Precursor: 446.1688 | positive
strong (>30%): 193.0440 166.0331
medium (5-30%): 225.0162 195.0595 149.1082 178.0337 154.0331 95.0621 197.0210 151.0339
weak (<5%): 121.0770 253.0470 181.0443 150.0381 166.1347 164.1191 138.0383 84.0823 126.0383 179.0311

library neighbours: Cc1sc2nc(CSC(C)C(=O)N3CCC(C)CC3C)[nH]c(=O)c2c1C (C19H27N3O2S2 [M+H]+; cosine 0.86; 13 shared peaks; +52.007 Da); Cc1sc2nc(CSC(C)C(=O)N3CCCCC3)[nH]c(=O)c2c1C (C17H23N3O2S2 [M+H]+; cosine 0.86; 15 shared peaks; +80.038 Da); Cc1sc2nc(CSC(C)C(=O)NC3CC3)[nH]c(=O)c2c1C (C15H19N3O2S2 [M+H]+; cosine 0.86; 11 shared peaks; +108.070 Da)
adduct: [M+H]+
candidate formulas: C21H27N5O2S2 (+2.0 ppm), C23H25ClF5N (+4.4 ppm), C13H30Cl2N9O2P (-4.9 ppm), C18H22F3N5O5 (+9.5 ppm); 200 CHNOPSFCl formulas within 10 ppm
formula: C21H27N5O2S2
rdbe: 11
smiles: Cc1sc2nc(CSC(C)C(=O)N3CCCCC3c3cnn(C)c3)[nH]c(=O)c2c1C
instrument: Bruker timsTOF Pro 2
collision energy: 60 eV
ccs: 208.0
